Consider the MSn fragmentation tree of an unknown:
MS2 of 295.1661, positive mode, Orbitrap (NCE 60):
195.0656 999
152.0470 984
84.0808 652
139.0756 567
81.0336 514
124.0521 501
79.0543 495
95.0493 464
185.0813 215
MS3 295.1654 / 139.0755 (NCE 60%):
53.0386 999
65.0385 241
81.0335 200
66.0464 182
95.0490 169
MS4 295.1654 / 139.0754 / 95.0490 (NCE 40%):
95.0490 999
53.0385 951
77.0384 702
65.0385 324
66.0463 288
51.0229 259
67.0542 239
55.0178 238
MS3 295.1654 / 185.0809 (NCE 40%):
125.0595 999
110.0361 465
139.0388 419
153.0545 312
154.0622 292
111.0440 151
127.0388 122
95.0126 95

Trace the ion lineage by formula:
C15H23N2O4+, minus C7H12N2O2 gives C8H11O2+, minus C2H4O gives C6H7O+
PRECURSOR_TYPE: [M+H]+. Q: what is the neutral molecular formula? C15H22N2O4. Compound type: Benzenoids > Phenol ethers > Anisoles. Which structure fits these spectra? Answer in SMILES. COc1cc(C(=O)NC2CCCNC2)cc(OC)c1OC. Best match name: troxipide.
